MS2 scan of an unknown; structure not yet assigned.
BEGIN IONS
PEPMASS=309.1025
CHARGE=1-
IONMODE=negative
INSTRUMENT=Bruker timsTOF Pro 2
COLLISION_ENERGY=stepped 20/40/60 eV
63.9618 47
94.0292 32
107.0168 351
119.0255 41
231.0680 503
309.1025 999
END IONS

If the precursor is [M-H]-, then M = 309.1025 + 1.0073 = 310.1098 Da.
Of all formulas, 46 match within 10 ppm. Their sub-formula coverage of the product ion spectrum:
C13H18N4O3S -0.6 ppm, 100%
C10H19FN4O4S -4.3 ppm, 96%
C11H23N2O4PS -5.9 ppm, 96%
Fragment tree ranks C13H18N4O3S first (-0.6 ppm, RDBE 7).
My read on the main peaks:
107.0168 C3H7O2S-, loss of C10H10N4O
94.0292 C5H4NO-, loss of C8H13N3O2S
63.9618 O2S-, loss of C13H17N4O
Substructures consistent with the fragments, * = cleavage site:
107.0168 *S(=O)(=O)CCC
94.0292 *Oc1cccnc1
Pretty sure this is CCCS(=O)(=O)Nc1c(C)nn(C)c1Oc1cccnc1 - formula checks out as C13H18N4O3S.
